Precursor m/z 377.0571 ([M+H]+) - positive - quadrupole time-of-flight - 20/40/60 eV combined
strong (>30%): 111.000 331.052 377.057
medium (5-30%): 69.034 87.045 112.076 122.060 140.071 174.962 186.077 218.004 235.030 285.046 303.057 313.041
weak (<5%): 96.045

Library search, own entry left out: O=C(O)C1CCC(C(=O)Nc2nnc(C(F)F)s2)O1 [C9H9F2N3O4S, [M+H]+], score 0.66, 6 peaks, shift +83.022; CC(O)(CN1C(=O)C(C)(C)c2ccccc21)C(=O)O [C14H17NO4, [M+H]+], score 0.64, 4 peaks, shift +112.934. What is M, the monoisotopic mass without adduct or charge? 376.0496. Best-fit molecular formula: C14H17ClN2O6S. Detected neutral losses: CH2O2 (formic acid (or H2O + CO)) to 331.052. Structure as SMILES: O=C(O)C1CCC(C(=O)NCCNS(=O)(=O)c2cccc(Cl)c2)O1.
